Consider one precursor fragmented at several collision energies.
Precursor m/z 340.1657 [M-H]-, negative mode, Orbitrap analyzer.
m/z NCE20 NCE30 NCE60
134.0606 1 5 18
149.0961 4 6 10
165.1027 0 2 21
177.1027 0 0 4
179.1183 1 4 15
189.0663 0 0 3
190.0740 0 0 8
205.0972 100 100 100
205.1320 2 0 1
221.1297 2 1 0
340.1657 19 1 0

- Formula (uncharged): C19H23N3O3
- Candidate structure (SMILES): CC(=O)c1cccc(NC(=O)Cn2c(C)nc(C(C)(C)C)cc2=O)c1
